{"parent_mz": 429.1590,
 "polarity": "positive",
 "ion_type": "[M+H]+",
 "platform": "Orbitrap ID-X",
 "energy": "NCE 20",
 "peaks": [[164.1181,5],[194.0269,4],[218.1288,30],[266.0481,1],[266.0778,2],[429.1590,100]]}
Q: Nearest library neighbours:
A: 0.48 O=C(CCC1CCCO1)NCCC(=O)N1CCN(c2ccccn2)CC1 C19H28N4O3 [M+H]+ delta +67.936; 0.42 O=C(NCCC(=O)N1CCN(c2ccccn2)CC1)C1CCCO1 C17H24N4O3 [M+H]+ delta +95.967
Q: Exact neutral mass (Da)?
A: 428.1518
Q: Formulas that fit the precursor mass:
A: C12H28Cl2F2N6O4 (0.0 ppm), C21H24N4O4S (-0.2 ppm), C18H25FN4O5S (-2.9 ppm); 104 CHNOPSFCl formulas within 5 ppm
Q: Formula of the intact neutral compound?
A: C21H24N4O4S
Q: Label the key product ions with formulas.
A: 218.1288 C12H16N3O+; 194.0269 C9H8NO2S+; 164.1181 C9H14N3+
Q: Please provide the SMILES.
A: CN1C(=O)Cc2cc(S(=O)(=O)CCC(=O)N3CCN(c4ccccn4)CC3)ccc21
Q: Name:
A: 1-METHYL-5-{3-OXO-3-[4-(PYRIDIN-2-YL)PIPERAZIN-1-YL]PROPANESULFONYL}-2,3-DIHYDRO-1H-INDOL-2-ONE
